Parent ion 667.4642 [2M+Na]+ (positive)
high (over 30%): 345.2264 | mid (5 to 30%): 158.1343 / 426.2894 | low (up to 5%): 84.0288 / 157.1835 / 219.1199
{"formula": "C17H30N4O2", "groups": "urea, morpholine, pyrazole", "smiles": "CCC1(C)CN(C(=O)NCCCc2c(C)nn(C)c2C)CCO1", "instrument": "Bruker timsTOF Pro 2", "collision_energy": "60 eV", "ccs": "248.3"}
